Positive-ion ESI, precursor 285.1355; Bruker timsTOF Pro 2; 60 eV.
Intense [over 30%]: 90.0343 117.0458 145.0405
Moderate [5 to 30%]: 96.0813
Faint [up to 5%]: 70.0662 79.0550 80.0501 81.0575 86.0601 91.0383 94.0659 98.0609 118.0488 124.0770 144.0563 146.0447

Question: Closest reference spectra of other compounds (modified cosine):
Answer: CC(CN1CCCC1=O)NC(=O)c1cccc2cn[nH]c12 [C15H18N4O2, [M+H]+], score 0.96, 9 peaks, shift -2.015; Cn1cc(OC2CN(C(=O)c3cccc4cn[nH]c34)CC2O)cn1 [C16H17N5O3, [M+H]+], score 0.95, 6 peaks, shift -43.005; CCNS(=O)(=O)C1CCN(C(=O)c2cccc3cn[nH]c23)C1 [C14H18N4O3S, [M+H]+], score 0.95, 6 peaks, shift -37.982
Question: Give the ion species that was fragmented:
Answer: [M+H]+
Question: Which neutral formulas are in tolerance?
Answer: C15H16N4O2 (+3.2 ppm), C11H21FO7 (+3.8 ppm), C9H18F2N4O4 (-4.9 ppm); 26 CHNOPSFCl formulas within 10 ppm
Question: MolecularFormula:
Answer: C15H16N4O2
Question: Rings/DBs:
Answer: 10
Question: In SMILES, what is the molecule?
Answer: O=C(c1cccc2cn[nH]c12)N1CC(N2CCCC2=O)C1
Question: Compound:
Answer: 1-[1-(1H-indazole-7-carbonyl)azetidin-3-yl]pyrrolidin-2-one
